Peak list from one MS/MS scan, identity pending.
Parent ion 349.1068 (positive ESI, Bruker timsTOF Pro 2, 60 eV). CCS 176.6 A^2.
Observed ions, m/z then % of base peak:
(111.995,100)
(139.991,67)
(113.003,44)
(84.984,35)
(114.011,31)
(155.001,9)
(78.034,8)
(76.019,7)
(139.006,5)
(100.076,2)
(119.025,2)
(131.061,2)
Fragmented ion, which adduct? [M+H]+. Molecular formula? C16H17ClN4O3. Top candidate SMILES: CC1OCCN(C(=O)c2ccncc2Cl)C1c1nc(C2CC2)no1.
